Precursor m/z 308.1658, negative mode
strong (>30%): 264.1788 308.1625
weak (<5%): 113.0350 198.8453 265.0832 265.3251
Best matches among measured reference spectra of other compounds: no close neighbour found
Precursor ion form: [M-H]-
Neutral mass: 309.1740
Formula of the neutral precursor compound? C17H24FNO3
Structure, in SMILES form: CC(C)COC1CCN(C(C(=O)O)c2ccc(F)cc2)CC1
Instrument: Bruker timsTOF Pro 2
Energy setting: 20/40/60 eV combined
CCS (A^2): 281.7
